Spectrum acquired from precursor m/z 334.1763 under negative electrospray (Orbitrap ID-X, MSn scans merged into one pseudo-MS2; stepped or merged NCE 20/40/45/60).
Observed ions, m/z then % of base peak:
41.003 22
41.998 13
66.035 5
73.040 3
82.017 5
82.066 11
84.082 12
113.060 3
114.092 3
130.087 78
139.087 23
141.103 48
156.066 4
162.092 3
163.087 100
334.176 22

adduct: [M-H]-
formula: C17H25N3O4
name: 4-Methyl-2-(2-(3-oxo-2H,3H,5H,6H,7H,8H,9H-cyclohepta(C)pyridazin-2-YL)acetamido)pentanoic acid
smiles: CC(C)CC(NC(=O)Cn1nc2c(cc1=O)CCCCC2)C(=O)O
